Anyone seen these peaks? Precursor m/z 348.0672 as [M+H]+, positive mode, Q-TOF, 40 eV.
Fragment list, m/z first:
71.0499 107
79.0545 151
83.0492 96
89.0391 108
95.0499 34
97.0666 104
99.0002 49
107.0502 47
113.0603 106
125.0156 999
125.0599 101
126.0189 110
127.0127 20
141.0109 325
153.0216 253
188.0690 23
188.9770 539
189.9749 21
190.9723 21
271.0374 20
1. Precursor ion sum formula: C14H19ClNO5S+
2. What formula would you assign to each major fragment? 188.9770 C7H6ClO2S+; 125.0156 C7H6Cl+; 89.0391 C7H5+; 79.0545 C6H7+; 71.0499 C4H7O+
3. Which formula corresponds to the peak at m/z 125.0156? C7H6Cl+
4. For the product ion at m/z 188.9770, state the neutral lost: C7H13NO3
5. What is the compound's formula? C14H18ClNO5S
6. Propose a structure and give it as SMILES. Cc1ccc(S(=O)(=O)NC2(CC(=O)O)CCOCC2)c(Cl)c1
